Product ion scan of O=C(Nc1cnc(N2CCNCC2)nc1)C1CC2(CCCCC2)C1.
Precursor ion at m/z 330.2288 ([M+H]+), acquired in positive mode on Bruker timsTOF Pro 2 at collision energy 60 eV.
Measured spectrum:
strong (>30%): 110.072 137.083 191.093
medium (5-30%): 81.070 111.069 120.056 136.075 138.067 163.099
weak (<5%): 69.045 79.054 83.061 95.061 96.056 109.064 123.067 135.067 165.079 217.109 287.187
Ion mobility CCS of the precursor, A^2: 195.7
